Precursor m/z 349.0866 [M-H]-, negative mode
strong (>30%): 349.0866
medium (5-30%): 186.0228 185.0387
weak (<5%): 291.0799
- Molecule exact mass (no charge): 350.0936
- Which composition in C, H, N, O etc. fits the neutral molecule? C16H18N2O5S
- What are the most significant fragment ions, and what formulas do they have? 291.0799 C14H15N2O3S-; 185.0387 C7H9N2O2S-
- Which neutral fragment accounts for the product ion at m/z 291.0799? C2H2O2
- Structure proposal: CCOC(=O)Cc1csc(NC(=O)COc2ccc(OC)cc2)n1
- Substance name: ethyl (2-{[(4-methoxyphenoxy)acetyl]amino}-1,3-thiazol-4-yl)acetate
- MS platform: Orbitrap ID-X
- CE: 20% (normalized)
